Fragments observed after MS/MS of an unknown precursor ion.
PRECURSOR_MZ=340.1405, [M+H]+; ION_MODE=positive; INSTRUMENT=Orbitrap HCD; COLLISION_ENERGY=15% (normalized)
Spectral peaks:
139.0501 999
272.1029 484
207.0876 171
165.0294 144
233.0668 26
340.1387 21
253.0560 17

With [M+H]+ as the ion type, we get M = 340.1405 - 1.0073 = 339.1332.
My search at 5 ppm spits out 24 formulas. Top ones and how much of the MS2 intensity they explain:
C17H17N5O3 +0.2 ppm, 99%
C11H23Cl2N7O -2.6 ppm, 91%
C12H18ClN9O +2.8 ppm, 91%
Note: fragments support C17H17N5O3 best. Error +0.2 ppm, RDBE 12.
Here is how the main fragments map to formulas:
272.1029 C14H14N3O3+, loss of C3H4N2
207.0876 C9H11N4O2+, loss of C8H7NO
165.0294 C7H5N2O3+, loss of C10H13N3
139.0501 C6H7N2O2+, loss of C11H11N3O
Spectrum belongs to N-(4-methylphenyl)-2-[5-(1H-pyrazol-1-ylmethyl)-2-furoyl]hydrazinecarboxamide (C17H17N5O3); structure given as N(NC(=O)Nc1ccc(C)cc1)C(=O)c1ccc(Cn2cccn2)o1.
